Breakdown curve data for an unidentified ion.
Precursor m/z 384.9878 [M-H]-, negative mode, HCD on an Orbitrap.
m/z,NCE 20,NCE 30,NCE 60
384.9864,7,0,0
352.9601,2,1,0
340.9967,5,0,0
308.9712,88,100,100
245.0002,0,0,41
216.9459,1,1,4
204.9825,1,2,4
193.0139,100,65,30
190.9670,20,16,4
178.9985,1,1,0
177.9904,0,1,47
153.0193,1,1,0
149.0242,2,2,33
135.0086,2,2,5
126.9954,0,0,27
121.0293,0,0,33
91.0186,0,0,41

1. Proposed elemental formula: C16H12Cl2O7
2. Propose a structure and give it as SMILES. COc1c(Cl)c(C)c(Cl)c(O)c1C(=O)c1c(O)cc(O)cc1C(=O)O
